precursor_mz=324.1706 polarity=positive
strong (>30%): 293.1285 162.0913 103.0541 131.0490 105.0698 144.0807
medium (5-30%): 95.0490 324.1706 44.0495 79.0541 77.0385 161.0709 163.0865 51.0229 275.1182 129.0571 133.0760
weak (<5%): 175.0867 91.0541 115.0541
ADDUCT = [M+H]+
FORMULA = C19H21N3O2
PRECURSOR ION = C19H22N3O2+
DIAGNOSTIC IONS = 77.0385 = phenyl
SMILES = CNCCc1ccccc1C(=O)Nc1ccc2c(c1)CCC(=O)N2
INSTRUMENT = Orbitrap ID-X, MSn scans merged into one pseudo-MS2
COLLISION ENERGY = stepped or merged NCE 20/30/40/60
